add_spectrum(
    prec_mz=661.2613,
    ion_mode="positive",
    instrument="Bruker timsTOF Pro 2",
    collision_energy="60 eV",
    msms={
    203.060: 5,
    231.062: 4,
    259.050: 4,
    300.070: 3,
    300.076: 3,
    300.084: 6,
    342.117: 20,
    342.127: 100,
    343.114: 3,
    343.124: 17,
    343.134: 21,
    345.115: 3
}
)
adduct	[2M+Na]+
neutral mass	319.1354
formula	C16H21N3O2S
